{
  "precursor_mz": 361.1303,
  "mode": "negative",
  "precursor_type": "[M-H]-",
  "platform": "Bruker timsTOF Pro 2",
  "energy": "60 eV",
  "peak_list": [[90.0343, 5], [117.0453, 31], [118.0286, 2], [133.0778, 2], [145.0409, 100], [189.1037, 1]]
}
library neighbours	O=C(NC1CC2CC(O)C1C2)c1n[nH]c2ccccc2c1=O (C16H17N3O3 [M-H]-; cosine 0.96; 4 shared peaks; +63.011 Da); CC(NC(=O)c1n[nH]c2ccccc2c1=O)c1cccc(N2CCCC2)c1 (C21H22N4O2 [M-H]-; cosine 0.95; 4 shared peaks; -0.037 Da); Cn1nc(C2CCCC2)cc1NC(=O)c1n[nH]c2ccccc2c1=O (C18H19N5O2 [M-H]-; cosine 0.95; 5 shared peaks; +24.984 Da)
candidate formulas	C20H18N4O3 (-0.9 ppm), C10H24FN4O7P (+2.5 ppm), C11H26N2O9S (+4.6 ppm), C10H25ClFN6O3P (-6.2 ppm), C15H24ClFN4OS (+8.9 ppm); 95 CHNOPSFCl formulas within 10 ppm
formula	C20H18N4O3
smiles	O=C(Nc1cccc(N2CCCCC2=O)c1)c1n[nH]c2ccccc2c1=O
name	4-oxo-N-[3-(2-oxopiperidin-1-yl)phenyl]-1,4-dihydrocinnoline-3-carboxamide
